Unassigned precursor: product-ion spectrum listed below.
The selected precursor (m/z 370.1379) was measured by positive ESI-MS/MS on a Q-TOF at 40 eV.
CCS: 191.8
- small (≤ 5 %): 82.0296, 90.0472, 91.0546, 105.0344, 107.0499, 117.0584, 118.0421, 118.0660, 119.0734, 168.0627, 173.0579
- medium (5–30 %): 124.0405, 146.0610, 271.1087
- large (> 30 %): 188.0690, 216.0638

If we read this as [M+H]+, the neutral should be 370.1379 - 1.0073 = 369.1306 Da.
Note: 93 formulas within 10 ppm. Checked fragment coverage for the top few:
C12H16FN9O4 -0.8 ppm, 100%
C17H18F3N3O3 +1.6 ppm, 100%
C15H15N9O3 +2.3 ppm, 100%
Candidates C17H18F3N3O3 and C15H15N9O3 share identical fragment coverage; final call C17H18F3N3O3 (+1.6 ppm, RDBE 9).
Given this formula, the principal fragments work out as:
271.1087 C15H15N2O3+, loss of C2H4F3N
216.0638 C10H9F3NO+, loss of C7H10N2O2
188.0690 C9H9F3N+, loss of C8H10N2O3
The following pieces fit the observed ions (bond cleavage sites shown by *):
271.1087 *C(=O)c1ccc(CN(C)C(=O)c2c(C)noc2C)cc1
216.0638 *Cc1ccc(C(=O)NCC(F)(F)F)cc1
The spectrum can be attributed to N,3,5-trimethyl-N-({4-[(2,2,2-trifluoroethyl)carbamoyl]phenyl}methyl)-1,2-oxazole-4-carboxamide, C17H18F3N3O3, Cc1noc(C)c1C(=O)N(C)Cc1ccc(C(=O)NCC(F)(F)F)cc1.
